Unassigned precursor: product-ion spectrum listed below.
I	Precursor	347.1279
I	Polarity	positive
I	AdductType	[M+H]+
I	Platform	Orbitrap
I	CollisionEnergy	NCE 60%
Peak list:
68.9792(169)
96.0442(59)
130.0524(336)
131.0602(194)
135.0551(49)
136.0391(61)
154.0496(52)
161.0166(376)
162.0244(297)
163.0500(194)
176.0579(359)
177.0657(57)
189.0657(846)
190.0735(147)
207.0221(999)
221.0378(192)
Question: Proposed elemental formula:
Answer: C15H18N6O2S
Question: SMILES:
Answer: COC(=O)c1cccn2cc(CSc3nnnn3C(C)(C)C)nc12
